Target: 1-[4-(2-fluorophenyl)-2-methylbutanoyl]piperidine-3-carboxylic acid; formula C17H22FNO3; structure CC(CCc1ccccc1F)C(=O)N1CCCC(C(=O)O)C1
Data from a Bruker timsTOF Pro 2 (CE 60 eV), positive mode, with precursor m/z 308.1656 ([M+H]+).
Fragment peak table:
83.0293 10
84.0811 10 C5H10N+
109.0452 100 C7H6F+
112.0758 2 C6H10NO+
Ion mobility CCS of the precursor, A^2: 165.3
